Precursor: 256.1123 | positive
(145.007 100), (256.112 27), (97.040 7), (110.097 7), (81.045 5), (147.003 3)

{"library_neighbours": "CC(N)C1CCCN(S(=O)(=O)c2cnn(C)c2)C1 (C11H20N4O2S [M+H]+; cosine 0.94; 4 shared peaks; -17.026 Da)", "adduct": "[M+H-NH3]+", "neutral_mass": "272.1307", "candidate_formulas": "C11H20N4O2S (+3.2 ppm), C16H17FN2O (-3.4 ppm), C8H18F2N4O4 (+7.2 ppm); 17 CHNOPSFCl formulas within 10 ppm", "formula": "C11H20N4O2S", "fragments": "145.007 C4H5N2O2S+; 110.097 C7H12N+; 81.045 C4H5N2+", "rdbe": "4", "smiles": "CC(N)C1CCCCN1S(=O)(=O)c1cnn(C)c1", "instrument": "Bruker timsTOF Pro 2", "collision_energy": "20/40/60 eV combined", "ccs": "152.1"}
